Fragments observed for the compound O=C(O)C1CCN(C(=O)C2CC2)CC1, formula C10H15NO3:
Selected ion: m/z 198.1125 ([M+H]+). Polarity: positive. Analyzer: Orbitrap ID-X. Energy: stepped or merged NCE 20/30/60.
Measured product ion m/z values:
over 30%: m/z 130.086 [C6H12NO2+], 198.112 [C10H16NO3+], 69.033 [C4H5O+]
5 to 30%: m/z 112.075 [C6H10NO+], 84.080 [C5H10N+], 67.054 [C5H7+], 41.038 [C3H5+], 56.049 [C3H6N+]
